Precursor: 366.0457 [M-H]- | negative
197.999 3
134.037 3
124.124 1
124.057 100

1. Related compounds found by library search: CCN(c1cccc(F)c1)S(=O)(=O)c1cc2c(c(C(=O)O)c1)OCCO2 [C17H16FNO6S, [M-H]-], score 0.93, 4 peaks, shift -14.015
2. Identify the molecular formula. C16H14FNO6S
3. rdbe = 10
4. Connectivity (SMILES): Cc1ccc(F)cc1NS(=O)(=O)c1cc2c(c(C(=O)O)c1)OCCO2
5. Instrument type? Bruker timsTOF Pro 2
6. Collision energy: 40 eV
7. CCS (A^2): 181.4
